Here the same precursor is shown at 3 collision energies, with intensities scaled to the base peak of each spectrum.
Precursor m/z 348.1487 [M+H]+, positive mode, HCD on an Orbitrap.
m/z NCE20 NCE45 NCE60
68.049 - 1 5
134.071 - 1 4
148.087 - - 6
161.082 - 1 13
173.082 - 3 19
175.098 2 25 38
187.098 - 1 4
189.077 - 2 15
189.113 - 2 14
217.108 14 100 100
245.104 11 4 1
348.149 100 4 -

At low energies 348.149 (C16H22N5O2S+) dominates the spectrum; 217.108 (C11H13N4O+) does so at high energies.
1. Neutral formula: C16H21N5O2S
2. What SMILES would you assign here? Cc1cc2c(N3CCOC(C(=O)N4CCSCC4)C3)nccn2n1
